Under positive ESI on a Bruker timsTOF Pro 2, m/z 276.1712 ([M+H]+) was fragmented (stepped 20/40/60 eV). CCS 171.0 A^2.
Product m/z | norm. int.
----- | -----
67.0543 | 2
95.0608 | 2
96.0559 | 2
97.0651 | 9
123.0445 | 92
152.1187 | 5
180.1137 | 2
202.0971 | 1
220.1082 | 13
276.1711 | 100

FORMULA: C15H21N3O2
SMILES: CCCCn1ncc(NC(=O)c2c(C)coc2C)c1C
